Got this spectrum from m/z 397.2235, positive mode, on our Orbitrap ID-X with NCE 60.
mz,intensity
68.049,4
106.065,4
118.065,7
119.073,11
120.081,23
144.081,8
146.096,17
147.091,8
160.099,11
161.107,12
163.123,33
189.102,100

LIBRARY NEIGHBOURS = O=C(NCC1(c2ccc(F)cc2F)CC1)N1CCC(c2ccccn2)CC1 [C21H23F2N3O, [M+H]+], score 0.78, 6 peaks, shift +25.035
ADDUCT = [M+H]+
CANDIDATE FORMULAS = C22H28N4O3 (+0.2 ppm), C10H28F4N10S (+1.8 ppm), C21H32O7 (+3.6 ppm), C20H33N2O4P (-4.0 ppm), C15H25FN10O2 (+4.1 ppm); 32 CHNOPSFCl formulas within 5 ppm
FORMULA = C22H28N4O3
SMILES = CC(C)C(NC(=O)N1CCN(c2ccccc2)CC1)C(=O)Nc1ccc(O)cc1
